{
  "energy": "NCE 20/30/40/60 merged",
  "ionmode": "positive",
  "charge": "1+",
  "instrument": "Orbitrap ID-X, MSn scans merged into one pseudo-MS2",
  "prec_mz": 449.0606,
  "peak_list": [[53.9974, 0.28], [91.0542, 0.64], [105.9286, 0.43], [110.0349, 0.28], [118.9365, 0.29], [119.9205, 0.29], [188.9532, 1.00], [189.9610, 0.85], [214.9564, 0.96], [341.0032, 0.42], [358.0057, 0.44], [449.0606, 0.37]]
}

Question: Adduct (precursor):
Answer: [M+H]+
Question: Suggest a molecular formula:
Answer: C22H17BrN4O2
Question: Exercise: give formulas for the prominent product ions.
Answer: 358.0057 C15H11BrN4O2+, 214.9564 C5H4BrN4O+, 189.9610 C4H5BrN3O+, 188.9532 C4H4BrN3O+, 91.0542 C7H7+
Question: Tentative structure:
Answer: O=c1[nH]ncc(NN=Cc2c(OCc3ccccc3)ccc3ccccc23)c1Br
